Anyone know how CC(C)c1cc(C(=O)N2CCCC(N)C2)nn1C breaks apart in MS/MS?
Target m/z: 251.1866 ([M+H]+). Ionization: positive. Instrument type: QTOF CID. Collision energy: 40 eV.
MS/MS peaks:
• 84.0814[11]
• 108.0689[4]
• 136.0638[8]
• 151.0871[100]
Ion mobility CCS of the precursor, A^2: 162.0
